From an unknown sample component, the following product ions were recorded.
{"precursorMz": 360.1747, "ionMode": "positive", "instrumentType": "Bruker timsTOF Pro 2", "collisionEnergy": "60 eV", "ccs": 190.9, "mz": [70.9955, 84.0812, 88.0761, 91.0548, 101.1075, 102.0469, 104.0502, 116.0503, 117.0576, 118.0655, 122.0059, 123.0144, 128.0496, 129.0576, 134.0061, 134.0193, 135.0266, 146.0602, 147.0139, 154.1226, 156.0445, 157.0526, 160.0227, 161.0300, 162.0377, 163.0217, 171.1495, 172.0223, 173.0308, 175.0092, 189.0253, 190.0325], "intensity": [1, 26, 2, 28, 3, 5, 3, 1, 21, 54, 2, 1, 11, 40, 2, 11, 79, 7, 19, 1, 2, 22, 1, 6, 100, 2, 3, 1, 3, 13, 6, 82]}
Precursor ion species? [M+H]+
What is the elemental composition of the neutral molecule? C19H25N3O2S
Write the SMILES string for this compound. Cc1ccc(-c2c[nH]cc2C(=O)N2CCC(NC(=O)C(C)C)CC2)s1
